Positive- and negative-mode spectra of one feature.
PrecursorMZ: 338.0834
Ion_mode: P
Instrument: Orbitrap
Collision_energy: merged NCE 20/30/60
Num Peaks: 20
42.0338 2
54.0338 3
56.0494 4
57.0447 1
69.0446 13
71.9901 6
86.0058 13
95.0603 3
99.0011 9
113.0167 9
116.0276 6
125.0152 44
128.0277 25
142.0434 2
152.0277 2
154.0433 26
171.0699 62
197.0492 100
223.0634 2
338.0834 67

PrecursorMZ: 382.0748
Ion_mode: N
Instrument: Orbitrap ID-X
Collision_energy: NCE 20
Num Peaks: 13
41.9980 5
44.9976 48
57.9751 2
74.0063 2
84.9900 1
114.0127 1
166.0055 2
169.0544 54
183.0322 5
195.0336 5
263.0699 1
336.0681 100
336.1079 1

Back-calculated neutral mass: 337.0761 from 338.0834 as [M+H]+; 337.0766 from 382.0748 as [M+HCOO]-.
Elemental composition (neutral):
C14H16ClN5OS
MS2 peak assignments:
from the [M+H]+ precursor, 197.0492 C7H9N4OS+, 171.0699 C6H11N4S+, 154.0433 C6H8N3S+, 128.0277 C4H6N3S+, 125.0152 C7H6Cl+
Which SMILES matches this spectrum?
Clc1ccc(CNC(=O)NC2CN(c3nnc(C)s3)C2)cc1
